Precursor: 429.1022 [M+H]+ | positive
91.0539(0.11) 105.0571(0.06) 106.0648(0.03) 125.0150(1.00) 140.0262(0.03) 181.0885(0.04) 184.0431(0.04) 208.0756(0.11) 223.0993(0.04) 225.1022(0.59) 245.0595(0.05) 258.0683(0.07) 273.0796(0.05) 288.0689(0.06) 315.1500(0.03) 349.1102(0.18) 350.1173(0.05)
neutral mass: 428.0961
formula: C22H21ClN2O3S
fragments: 349.1102 C21H18ClN2O+, 225.1022 C14H13N2O+, 208.0756 C14H10NO+, 125.0150 C7H6Cl+, 91.0539 C7H7+
smiles: CS(=O)(=O)N(Cc1ccc(C(=O)NCc2ccccc2Cl)cc1)c1ccccc1
instrument: Orbitrap ID-X
collision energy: NCE 45%
